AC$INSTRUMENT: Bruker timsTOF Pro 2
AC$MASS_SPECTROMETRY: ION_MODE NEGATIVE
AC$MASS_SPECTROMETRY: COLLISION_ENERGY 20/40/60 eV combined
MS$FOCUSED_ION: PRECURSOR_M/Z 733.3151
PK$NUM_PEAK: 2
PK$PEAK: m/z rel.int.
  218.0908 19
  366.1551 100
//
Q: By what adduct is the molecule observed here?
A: [2M-H]-
Q: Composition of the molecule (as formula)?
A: C17H20F3N5O
Q: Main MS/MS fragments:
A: 366.1551 C17H19F3N5O-
Q: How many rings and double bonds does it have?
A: 9
